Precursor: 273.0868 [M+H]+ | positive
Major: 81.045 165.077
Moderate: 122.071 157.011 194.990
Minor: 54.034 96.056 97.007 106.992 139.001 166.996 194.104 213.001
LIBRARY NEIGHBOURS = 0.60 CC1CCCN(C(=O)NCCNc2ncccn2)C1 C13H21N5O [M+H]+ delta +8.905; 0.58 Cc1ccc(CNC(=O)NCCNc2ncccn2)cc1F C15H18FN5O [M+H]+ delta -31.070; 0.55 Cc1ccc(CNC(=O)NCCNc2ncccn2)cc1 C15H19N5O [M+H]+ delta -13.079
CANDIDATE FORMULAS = C12H14F2N2OS (+0.1 ppm), C9H13ClN6O2 (+2.5 ppm), C9H15F3N2O2S (-4.1 ppm); 16 CHNOPSFCl formulas within 5 ppm
FORMULA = C9H13ClN6O2
PRECURSOR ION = C9H14ClN6O2+
CLASS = Diazines / Pyrimidines and pyrimidine derivatives
NAME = Nimustine
SMILES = Cc1ncc(CNC(=O)N(CCCl)N=O)c(N)n1
INSTRUMENT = Orbitrap ID-X
COLLISION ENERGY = stepped or merged NCE 15/20/60
